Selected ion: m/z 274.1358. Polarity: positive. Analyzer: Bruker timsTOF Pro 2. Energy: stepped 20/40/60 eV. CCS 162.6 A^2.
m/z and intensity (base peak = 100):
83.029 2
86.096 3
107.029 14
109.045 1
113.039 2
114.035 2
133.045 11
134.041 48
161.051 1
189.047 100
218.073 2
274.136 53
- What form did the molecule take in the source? [M+H]+
- Determine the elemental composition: C15H16FN3O
- Functional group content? amide; benzene ring; pyrazole; aryl fluoride
- Report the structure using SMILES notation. CC1(C)CN(C(=O)c2cc(-c3ccccc3F)n[nH]2)C1
